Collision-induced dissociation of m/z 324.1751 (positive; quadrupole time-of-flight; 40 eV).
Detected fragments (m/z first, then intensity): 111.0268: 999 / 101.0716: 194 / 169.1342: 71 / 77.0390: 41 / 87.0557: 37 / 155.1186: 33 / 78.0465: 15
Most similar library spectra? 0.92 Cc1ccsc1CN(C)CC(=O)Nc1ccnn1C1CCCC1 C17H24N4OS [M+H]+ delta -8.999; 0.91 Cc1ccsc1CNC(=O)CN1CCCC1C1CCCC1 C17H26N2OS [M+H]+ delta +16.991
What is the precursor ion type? [M+H]+
Elemental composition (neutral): C16H25N3O2S
Fragmentation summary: 169.1342 C9H17N2O+; 111.0268 C6H7S+; 101.0716 C4H9N2O+
Write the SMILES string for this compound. CC(c1cccs1)N(C)C(=O)CN(CC(N)=O)C1CCCC1
